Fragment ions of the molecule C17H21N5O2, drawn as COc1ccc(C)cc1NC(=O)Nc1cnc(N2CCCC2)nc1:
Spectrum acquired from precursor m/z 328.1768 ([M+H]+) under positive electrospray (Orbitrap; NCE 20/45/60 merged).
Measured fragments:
70.0647 ... 4
95.0123 ... 6
138.0910 ... 3
149.0455 ... 29
164.0704 ... 8
189.0770 ... 6
191.0926 ... 58
328.1766 ... 100
